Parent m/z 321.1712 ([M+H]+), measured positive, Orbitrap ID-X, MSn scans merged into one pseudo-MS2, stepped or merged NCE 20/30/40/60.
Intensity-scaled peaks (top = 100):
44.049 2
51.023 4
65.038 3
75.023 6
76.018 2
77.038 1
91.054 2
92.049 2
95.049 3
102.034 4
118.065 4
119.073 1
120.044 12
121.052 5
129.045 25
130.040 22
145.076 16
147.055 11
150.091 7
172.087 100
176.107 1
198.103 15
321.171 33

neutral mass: 320.1637
precursor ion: C19H21N4O+
fragments: 198.103 C12H12N3+; 172.087 C10H10N3+; 145.076 C9H9N2+; 129.045 C8H5N2+; 120.044 C7H6NO+
formula: C19H20N4O
rdbe: 12
groups: methoxy; aniline nitrogen; benzene ring; piperazine
smiles: COc1ccccc1N1CCN(c2cnc3ccccc3n2)CC1
name: 2-[4-(2-methoxyphenyl)piperazin-1-yl]quinoxaline
